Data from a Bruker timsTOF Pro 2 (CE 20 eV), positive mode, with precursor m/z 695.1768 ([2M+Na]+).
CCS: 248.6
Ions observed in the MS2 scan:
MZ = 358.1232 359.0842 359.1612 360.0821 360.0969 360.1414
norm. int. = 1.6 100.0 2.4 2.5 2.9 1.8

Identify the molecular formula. C16H17FN2O3S.
